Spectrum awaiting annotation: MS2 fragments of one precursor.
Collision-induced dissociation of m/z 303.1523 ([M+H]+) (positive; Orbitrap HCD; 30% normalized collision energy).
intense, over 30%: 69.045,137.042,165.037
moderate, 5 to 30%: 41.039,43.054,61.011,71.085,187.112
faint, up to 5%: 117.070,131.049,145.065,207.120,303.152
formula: C17H22N2OS
class: Benzenoids > Phenol ethers
name: Neticonazole
smiles: CCCCCOc1ccccc1C(=CSC)n1ccnc1
